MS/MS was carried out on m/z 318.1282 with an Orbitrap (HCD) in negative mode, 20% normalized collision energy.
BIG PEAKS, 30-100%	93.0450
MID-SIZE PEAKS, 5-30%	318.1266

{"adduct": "[M-H]-", "formula": "C16H21N3O2S", "precursor_ion": "C16H20N3O2S-", "smiles": "CC(C)(C)c1ccc(S(=O)(=O)N2CCc3nc[nH]c3C2)cc1"}
